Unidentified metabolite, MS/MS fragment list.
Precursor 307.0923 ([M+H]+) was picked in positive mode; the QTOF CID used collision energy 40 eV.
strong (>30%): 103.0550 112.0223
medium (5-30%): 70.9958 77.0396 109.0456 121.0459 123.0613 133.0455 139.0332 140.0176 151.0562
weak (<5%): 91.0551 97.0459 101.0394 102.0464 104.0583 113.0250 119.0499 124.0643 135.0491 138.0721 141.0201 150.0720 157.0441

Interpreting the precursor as [M+H]+ gives M = 307.0923 - 1.0073, i.e. 306.0850 Da.
Accurate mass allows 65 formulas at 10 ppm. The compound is C15H15FN2O2S (+3.9 ppm, 9 rings plus double bonds).
Top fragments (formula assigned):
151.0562 C9H8FO+, loss of C6H8N2OS
133.0455 C9H6F+, loss of C6H10N2O2S
123.0613 C8H8F+, loss of C7H8N2O2S
121.0459 C8H6F+, loss of C7H10N2O2S
109.0456 C7H6F+, loss of C8H10N2O2S; fluorobenzyl
Pieces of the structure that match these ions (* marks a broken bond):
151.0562 *C1(c2ccccc2F)COC1
Identity: N-[3-(2-fluorophenyl)oxetan-3-yl]-2-(2-methyl-1,3-thiazol-4-yl)acetamide, C15H15FN2O2S, structure O1CC(NC(=O)Cc2csc(C)n2)(c2ccccc2F)C1.
